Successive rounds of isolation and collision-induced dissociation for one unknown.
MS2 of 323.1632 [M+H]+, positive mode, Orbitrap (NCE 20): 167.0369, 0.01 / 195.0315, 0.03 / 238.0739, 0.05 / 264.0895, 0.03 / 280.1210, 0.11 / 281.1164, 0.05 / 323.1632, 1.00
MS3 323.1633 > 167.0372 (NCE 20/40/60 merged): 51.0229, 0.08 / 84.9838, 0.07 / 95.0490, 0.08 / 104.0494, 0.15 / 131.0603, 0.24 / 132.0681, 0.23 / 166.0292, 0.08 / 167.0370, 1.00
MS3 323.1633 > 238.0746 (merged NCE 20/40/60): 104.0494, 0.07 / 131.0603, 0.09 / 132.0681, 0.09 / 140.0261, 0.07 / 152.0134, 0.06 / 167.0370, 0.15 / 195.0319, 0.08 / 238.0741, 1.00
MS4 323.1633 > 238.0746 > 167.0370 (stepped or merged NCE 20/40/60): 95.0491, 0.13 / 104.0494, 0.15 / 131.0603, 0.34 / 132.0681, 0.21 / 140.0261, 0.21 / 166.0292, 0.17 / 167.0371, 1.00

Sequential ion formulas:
C16H24ClN4O+ -(C8H16N2O)-> C8H8ClN2+
C16H24ClN4O+ -(C5H11N)-> C11H13ClN3O+ -(C3H5NO)-> C8H8ClN2+
Question: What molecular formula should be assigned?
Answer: C16H23ClN4O
Question: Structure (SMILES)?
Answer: CC(C)N1CCN(C(=O)c2cc(NC3CC3)ncc2Cl)CC1
